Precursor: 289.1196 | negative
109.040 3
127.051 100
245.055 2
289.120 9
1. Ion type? [M-H]-
2. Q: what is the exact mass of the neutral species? 290.1267
3. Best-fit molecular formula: C15H18N2O4
4. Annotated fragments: 127.051 C5H7N2O2-
5. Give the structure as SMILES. COc1cccc(CCC(=O)NC2CCC(=O)NC2=O)c1
6. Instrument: Orbitrap ID-X
7. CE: NCE 20
